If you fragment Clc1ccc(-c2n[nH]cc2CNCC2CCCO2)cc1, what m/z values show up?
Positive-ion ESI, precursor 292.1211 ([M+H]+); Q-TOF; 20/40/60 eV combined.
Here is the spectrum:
84.0812:0.03 "C5H10N+"
85.0652:0.15 "C5H9O+"
101.0390:0.05
102.0466:0.07
102.0919:0.49 "C5H12NO+"
111.0002:0.06 "C6H4Cl+"
128.0499:0.11 "C9H6N+"
129.0576:0.16
137.0158:0.07
150.0110:0.03
151.0180:0.03
155.0610:0.17 "C10H7N2+"
156.0681:0.21 "C10H8N2+"
164.0266:0.25
174.0111:0.15 "C10H5ClN+"
191.0377:1.00 "C10H8ClN2+"
CCS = 167.6
